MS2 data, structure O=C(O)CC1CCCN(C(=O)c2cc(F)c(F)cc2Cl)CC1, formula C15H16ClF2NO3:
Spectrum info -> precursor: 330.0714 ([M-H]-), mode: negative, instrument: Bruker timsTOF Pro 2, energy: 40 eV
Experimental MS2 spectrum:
108.084:5 110.095:10 134.061:4 138.094:65 139.078:5 146.982:100 154.018:8 172.021:4 180.035:12 182.086:2 191.015:4 210.093:6 230.096:4 230.101:4 250.103:34
CCS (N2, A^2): 172.3
